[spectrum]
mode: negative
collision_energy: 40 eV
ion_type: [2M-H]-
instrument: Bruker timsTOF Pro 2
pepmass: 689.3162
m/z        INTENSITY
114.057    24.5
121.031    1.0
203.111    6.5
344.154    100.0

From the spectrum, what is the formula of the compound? C16H27NO5S
PRECURSOR_FORMULA: C32H53N2O10S2-
Assigned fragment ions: 344.154 C16H26NO5S-, 203.111 C10H19O2S-, 114.057 C5H8NO2-
SMILES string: CC(C)C(C(=O)N1CCC(C(=O)O)C1)S(=O)(=O)C1CCCCC1
